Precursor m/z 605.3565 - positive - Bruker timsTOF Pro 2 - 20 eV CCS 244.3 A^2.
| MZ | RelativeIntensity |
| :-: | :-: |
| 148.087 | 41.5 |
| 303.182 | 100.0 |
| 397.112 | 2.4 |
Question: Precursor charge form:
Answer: [2M+H]+
Question: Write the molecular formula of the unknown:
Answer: C16H22N4O2
Question: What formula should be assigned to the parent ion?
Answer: C32H45N8O4+
Question: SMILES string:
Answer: CC(=O)NC(CC(C)C)C(=O)Nc1cc(C)c2cn[nH]c2c1
Question: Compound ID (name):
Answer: (2S)-2-acetamido-4-methyl-N-(4-methyl-1H-indazol-6-yl)pentanamide
